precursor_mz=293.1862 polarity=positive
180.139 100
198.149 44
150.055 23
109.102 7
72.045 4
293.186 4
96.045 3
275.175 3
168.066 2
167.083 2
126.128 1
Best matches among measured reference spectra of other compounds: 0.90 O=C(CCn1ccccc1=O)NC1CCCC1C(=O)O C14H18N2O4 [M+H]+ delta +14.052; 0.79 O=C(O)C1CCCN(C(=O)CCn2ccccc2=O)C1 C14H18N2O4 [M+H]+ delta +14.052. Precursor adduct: [M+H]+. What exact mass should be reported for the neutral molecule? 292.1787. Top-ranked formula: C16H24N2O3. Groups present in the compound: amide, alcohol, pyridine. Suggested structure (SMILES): CC1(C)CCCC1(CO)NC(=O)CCn1ccccc1=O. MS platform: Bruker timsTOF Pro 2. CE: 20 eV. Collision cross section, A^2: 170.5.
